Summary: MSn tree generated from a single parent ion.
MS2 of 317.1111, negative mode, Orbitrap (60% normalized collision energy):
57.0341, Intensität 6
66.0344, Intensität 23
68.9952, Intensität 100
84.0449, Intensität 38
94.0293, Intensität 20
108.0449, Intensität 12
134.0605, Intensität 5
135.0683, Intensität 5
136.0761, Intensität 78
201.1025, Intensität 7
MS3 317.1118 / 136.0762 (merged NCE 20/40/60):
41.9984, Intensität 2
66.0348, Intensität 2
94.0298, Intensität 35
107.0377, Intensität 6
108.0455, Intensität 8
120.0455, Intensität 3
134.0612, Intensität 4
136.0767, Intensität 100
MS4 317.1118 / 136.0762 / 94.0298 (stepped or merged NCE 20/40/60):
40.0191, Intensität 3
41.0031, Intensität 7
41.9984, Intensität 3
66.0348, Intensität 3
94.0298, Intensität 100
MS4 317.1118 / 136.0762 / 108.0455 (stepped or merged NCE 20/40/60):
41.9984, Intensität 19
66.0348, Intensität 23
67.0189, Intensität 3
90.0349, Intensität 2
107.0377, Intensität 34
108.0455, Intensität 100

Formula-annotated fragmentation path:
C14H16F3N2O3-, minus C6H6F3NO2 gives C8H10NO-, minus C3H6 gives C5H4NO-
C14H16F3N2O3-, minus C6H6F3NO2 gives C8H10NO-, minus C2H4 gives C6H6NO-
1. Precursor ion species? [M-H]-
2. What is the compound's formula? C14H17F3N2O3
3. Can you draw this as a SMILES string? c1(C(=O)N2CCOC(C(F)(F)F)C2)ccc(C(C)C)[nH]c1=O
